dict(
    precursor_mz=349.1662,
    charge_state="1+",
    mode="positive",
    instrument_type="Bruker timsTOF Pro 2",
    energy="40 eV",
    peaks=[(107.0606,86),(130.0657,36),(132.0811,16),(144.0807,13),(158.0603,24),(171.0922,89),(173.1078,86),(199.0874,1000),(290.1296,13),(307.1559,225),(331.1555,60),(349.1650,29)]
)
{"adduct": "[M+H]+", "neutral_mass": "348.1586", "precursor_ion": "C20H21N4O2+", "fragments": "307.1559 C18H19N4O+, 199.0874 C12H11N2O+, 173.1078 C11H13N2+, 171.0922 C11H11N2+, 107.0606 C6H7N2+", "neutral_losses": "C2H2O (ketene) to 307.1559", "formula": "C20H20N4O2", "rdbe": "13", "groups": "amide; benzene ring; pyrazole", "name": "4-(3,5-dimethyl-1H-pyrazol-1-yl)-N-(4-acetamidophenyl)benzamide", "smiles": "CC(=O)Nc1ccc(NC(=O)c2ccc(-n3nc(C)cc3C)cc2)cc1"}
